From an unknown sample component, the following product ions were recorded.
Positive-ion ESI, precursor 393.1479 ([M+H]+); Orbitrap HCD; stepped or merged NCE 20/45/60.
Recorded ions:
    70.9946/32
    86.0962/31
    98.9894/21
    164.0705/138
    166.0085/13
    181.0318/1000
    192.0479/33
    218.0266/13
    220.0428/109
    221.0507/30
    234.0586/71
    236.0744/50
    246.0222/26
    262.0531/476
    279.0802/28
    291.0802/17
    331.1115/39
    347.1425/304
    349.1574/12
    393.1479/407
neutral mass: 392.1406
precursor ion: C19H25N2O5S+
fragments: 347.1425 C18H23N2O3S+; 262.0531 C13H12NO3S+; 220.0428 C11H10NO2S+
neutral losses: CH2O2 (formic acid (or H2O + CO)) to 347.1425
diagnostic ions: 86.0962 = leucine/isoleucine immonium
formula: C19H24N2O5S
rdbe: 9
class: Organic acids and derivatives > Carboxylic acids and derivatives > Amino acids, peptides, and analogues
groups: carboxylic acid; amide; methoxy; benzene ring; thiazole
smiles: COc1ccc(-c2nc(C)c(C(=O)NC(CC(C)C)C(=O)O)s2)cc1OC
name: EiM08-12818
